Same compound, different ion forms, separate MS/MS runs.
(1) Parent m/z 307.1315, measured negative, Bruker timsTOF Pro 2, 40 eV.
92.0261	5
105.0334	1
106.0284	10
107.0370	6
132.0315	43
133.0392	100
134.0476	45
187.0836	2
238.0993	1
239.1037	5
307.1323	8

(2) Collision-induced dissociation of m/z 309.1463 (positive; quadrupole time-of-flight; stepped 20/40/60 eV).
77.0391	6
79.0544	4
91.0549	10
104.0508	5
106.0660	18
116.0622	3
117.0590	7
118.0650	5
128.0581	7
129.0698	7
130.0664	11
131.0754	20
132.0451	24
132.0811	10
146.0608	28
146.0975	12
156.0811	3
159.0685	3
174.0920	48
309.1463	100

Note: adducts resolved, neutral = 308.1388 from 307.1315 as [M-H]-; 308.1390 from 309.1463 as [M+H]+.
{"formula": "C16H16N6O", "fragments": "from the [M-H]- precursor, 239.1037 C12H11N6-, 134.0476 C5H4N5-, 132.0315 C5H2N5-", "smiles": "O=C(Nc1cccc(CNc2ncnc3[nH]ncc23)c1)C1CC1"}
